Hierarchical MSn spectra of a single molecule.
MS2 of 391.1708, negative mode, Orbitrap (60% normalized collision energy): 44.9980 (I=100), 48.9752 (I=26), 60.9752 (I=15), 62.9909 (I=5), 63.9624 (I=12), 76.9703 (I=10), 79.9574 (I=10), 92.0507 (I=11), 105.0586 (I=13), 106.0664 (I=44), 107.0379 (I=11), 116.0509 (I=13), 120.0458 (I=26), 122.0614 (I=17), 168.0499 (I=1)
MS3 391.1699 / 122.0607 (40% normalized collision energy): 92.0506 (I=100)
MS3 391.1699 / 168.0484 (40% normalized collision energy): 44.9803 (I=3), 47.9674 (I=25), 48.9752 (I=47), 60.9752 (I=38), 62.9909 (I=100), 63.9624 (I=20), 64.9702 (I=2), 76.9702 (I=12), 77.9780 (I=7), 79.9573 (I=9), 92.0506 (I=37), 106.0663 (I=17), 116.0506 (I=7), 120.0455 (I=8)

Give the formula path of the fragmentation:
C20H27N2O4S-, minus C13H19NO3S gives C7H8NO-
C20H27N2O4S-, minus C12H17NO3 gives C8H10NOS-
Adduct	[M+HCOO]-
Formula	C19H26N2O2S
Smiles	C[S+]([O-])Cc1ccccc1NC(=O)NC1CC2CC1C1CCCC21
